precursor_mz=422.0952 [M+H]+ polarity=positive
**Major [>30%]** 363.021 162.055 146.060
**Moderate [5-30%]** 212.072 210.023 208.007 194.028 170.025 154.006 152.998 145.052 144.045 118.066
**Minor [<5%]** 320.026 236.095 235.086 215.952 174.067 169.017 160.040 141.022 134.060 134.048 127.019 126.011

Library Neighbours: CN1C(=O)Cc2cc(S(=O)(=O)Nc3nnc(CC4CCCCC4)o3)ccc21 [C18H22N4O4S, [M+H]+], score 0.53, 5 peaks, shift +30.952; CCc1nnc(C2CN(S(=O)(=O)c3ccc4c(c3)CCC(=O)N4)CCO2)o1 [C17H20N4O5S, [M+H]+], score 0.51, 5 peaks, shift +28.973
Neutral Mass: 421.0863
Formula: C19H20ClN3O4S
Fragments: 363.021 C16H12ClN2O4S+; 210.023 C9H8NO3S+; 208.007 C9H6NO3S+; 194.028 C9H8NO2S+; 154.006 C7H5ClNO+; 146.060 C9H8NO+; 144.045 C9H6NO+; 118.066 C8H8N+
Smiles: CC(C)NC(=O)c1ccc(Cl)c(NS(=O)(=O)c2ccc3c(c2)CCC(=O)N3)c1
Instrument: Bruker timsTOF Pro 2
Collision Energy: 40 eV
Ccs: 206.6
